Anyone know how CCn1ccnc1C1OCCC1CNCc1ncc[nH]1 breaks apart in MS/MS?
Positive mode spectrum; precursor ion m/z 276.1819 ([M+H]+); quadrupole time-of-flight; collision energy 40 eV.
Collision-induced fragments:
(167.119) 1000 <C9H15N2O+>
(165.103) 395 <C9H13N2O+>
(179.118) 298 <C10H15N2O+>
(81.045) 265 <C4H5N2+>
(137.108) 256 <C8H13N2+>
(149.108) 249 <C9H13N2+>
(121.076) 157 <C7H9N2+>
(97.076) 137 <C5H9N2+>
(136.100) 123 <C8H12N2+>
(109.076) 110 <C6H9N2+>
(112.076) 102 <C6H10NO+>
(123.056) 77 <C6H7N2O+>
(208.145) 72 <C11H18N3O+>
(84.081) 44 <C5H10N+>
(135.093) 31 <C8H11N2+>
(110.072) 31 <C5H8N3+>
(151.086) 30 <C8H11N2O+>
(69.045) 29 <C3H5N2+>
(148.101) 22 <C9H12N2+>
